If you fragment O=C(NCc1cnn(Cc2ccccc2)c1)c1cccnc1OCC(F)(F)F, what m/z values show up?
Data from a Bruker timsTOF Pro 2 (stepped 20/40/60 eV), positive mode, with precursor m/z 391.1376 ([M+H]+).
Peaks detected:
+++ (>30%): [91.0548 [C7H7+], 391.1382 [C19H18F3N4O2+]]
++ (5-30%): [159.0925, 171.0928, 204.0279 [C8H5F3NO2+], 311.1015]
+ (<5%): [81.0453 [C4H5N2+]]
CCS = 190.8
